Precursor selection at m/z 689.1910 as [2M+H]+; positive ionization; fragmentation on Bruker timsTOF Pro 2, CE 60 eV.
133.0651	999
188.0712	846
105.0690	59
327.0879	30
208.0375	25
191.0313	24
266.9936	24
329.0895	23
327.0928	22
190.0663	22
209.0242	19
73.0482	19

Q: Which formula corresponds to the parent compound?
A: C18H17ClN2O3
Q: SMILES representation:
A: COc1cccc(-c2cnc(CNc3cc(CO)ccc3Cl)o2)c1
